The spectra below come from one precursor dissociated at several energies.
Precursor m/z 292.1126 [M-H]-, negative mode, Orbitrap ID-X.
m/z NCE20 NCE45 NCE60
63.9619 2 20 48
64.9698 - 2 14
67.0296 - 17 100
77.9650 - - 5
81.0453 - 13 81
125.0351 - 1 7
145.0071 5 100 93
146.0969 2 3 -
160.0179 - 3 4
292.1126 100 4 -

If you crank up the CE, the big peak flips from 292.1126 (C14H18N3O2S-) to 67.0296 (C3H3N2-).
Fragments	145.0071 C4H5N2O2S-, 81.0453 C4H5N2-, 67.0296 C3H3N2-, 64.9698 HO2S-, 63.9619 O2S-
Formula	C14H19N3O2S
Name	N-[1-(3,5-dimethylphenyl)ethyl]-1-methyl-1H-imidazole-4-sulfonamide
Smiles	n1(C)cnc(S(=O)(=O)NC(C)c2cc(C)cc(C)c2)c1
